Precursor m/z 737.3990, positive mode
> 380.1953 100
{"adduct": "[2M+Na]+", "neutral_mass": "357.2052", "formula": "C20H27N3O3", "instrument": "Bruker timsTOF Pro 2", "collision_energy": "40 eV", "ccs": "275.4"}
